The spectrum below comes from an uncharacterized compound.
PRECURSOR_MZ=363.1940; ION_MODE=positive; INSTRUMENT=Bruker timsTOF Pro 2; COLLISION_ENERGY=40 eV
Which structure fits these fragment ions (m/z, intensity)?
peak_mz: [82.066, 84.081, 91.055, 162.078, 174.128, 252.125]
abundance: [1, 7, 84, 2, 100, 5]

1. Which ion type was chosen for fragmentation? [M+H]+
2. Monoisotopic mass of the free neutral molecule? 362.1855
3. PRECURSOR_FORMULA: C20H23N6O+
4. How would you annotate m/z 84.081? C5H10N+
5. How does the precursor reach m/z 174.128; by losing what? C8H7N5O
6. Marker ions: 91.055 = benzyl/tropylium, 84.081 = tetrahydropyridinium (piperidine type)
7. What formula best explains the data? C20H22N6O
8. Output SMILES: O=C(Nc1cnn(-c2ncccn2)c1)C1CCCCN1Cc1ccccc1
